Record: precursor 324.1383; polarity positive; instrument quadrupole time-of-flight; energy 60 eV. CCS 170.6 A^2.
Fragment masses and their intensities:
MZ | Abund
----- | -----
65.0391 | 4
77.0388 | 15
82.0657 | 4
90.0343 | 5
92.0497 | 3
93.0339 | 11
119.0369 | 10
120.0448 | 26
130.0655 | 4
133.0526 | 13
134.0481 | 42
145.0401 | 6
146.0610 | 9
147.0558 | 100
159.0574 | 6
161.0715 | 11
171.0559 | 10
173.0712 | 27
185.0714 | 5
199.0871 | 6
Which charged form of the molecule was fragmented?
[M+H]+
Precursor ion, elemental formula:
C15H22N3O3S+
Which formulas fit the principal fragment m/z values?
173.0712 C10H9N2O+, 147.0558 C8H7N2O+, 134.0481 C7H6N2O+
Propose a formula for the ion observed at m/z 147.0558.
C8H7N2O+
Anything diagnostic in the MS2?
77.0388 = phenyl
Deduce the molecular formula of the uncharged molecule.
C15H21N3O3S
Which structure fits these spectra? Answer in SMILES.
CCCS(=O)(=O)NC1CCN(c2nc3ccccc3o2)CC1
What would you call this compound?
N-[1-(1,3-benzoxazol-2-yl)piperidin-4-yl]propane-1-sulfonamide
